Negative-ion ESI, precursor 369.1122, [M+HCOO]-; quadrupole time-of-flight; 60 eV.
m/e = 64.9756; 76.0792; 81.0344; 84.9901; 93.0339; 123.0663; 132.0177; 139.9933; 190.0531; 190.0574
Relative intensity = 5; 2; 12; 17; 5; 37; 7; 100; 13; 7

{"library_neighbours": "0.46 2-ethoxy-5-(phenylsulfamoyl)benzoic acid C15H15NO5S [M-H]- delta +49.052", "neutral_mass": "324.1144", "formula": "C15H20N2O4S", "fragments": "190.0531 C7H12NO3S-; 139.9933 C6H4O2S-; 93.0339 C6H5O-; 81.0344 C5H5O-", "smiles": "CNC(=O)c1ccc(S(=O)(=O)N2CCOCC2C2CC2)cc1", "name": "4-[(3-cyclopropylmorpholin-4-yl)sulfonyl]-N-methylbenzamide"}
